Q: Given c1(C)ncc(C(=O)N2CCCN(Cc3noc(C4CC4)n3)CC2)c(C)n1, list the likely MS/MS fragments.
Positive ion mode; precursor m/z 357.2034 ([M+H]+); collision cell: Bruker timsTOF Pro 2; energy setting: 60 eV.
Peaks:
* mz=135.0560; height=100
* mz=107.0611; height=39
* mz=204.1140; height=34
* mz=80.0504; height=16
* mz=94.0292; height=5
* mz=161.0715; height=3
* mz=163.0872; height=3
* mz=160.0879; height=2
